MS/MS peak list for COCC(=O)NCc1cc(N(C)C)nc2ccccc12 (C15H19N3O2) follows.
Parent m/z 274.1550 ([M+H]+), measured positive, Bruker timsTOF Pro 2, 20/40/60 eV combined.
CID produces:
# > 30 %
274.157
# 5–30 %
130.066; 156.077; 157.085; 185.105; 186.114; 200.119; 201.127
CCS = 165.9
